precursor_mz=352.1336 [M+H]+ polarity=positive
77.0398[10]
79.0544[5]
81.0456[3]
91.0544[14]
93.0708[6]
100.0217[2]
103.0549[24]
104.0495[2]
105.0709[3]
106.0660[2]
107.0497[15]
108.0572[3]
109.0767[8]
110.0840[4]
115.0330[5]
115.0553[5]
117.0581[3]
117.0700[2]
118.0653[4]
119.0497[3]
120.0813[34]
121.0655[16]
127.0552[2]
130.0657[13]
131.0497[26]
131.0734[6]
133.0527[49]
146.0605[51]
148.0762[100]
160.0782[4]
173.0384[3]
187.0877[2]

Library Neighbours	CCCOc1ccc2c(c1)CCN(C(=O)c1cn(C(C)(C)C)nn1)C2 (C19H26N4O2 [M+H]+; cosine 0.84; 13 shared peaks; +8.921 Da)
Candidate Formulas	C12H20F2N5O3P (-2.4 ppm), C13H20ClF2N5O2 (-2.9 ppm), C16H21N3O4S (+3.0 ppm), C15H23ClFNO5 (+4.1 ppm), C12H23FN5O2PS (-8.8 ppm); 75 CHNOPSFCl formulas within 10 ppm
Formula	C16H21N3O4S
Diagnostic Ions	91.0544 = benzyl/tropylium, 77.0398 = phenyl
Name	3-{4-[(1-ethyl-2-methyl-1H-imidazol-4-yl)sulfonyl]morpholin-2-yl}phenol
Smiles	c1cc(O)cc(C2CN(S(=O)(=O)c3cn(CC)c(C)n3)CCO2)c1
Instrument	Bruker timsTOF Pro 2
Collision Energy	60 eV
Ccs	175.7
